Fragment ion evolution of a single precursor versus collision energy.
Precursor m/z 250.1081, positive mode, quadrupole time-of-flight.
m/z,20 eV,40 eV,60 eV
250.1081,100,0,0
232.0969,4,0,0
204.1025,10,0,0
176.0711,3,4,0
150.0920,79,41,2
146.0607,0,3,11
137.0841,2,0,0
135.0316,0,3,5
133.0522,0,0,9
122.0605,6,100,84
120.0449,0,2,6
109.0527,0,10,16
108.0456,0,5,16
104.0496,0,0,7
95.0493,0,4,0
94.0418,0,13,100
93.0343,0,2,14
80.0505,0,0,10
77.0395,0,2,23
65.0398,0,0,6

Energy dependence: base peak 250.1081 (C13H16NO4+) at low CE -> 94.0418 (C6H6O+) at high CE.
- Adduct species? [M+H]+
- Neutral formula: C13H15NO4
- Tentative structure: CCOc1ccc(N2CC(C(=O)O)CC2=O)cc1
